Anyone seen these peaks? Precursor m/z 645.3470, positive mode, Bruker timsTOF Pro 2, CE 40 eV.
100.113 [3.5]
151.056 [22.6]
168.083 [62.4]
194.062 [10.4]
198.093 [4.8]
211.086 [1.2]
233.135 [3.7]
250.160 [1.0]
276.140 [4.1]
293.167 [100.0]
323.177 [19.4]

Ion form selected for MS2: [2M+H]+. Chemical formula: C17H23FN2O3. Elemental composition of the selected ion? C34H47F2N4O6+. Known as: 1-[2-(6-fluoro-2,4-dihydro-1,3-benzodioxin-8-yl)ethyl]-3-(hex-5-en-3-yl)urea. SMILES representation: C=CCC(CC)NC(=O)NCCc1cc(F)cc2c1OCOC2.
